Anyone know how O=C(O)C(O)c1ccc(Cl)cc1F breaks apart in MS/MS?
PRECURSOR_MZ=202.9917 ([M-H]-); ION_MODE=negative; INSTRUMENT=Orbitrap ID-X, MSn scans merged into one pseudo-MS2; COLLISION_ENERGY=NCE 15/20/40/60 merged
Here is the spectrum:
• (49.0081,3.5)
• (53.0030,3.3)
• (75.0237,33.7) C6H3-
• (95.0301,13.5) C6H4F-
• (103.0187,21.5) C7H3O-
• (108.9849,7.8) C6H2Cl-
• (123.0250,62.7) C7H4FO-
• (126.9954,4.2)
• (128.9911,18.2) C6H3ClF-
• (154.9902,3.6) C7H4ClO2-
• (159.0015,100.0) C7H5ClFO-
• (202.9915,7.9) C8H5ClFO3-
